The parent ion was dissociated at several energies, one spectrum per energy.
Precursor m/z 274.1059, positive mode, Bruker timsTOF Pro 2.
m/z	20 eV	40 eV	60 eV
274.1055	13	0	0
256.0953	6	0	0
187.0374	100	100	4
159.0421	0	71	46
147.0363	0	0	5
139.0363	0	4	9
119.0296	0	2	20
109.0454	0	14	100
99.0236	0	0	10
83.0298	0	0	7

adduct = [M+H]+
fragments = 187.0374 C9H6F3O+; 159.0421 C8H6F3+; 119.0296 C8H4F+
formula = C13H14F3NO2
smiles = Cc1ccc(C(=O)NC2CC(O)C2)cc1C(F)(F)F
name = 4-methyl-N-[(1s,3s)-3-hydroxycyclobutyl]-3-(trifluoromethyl)benzamide
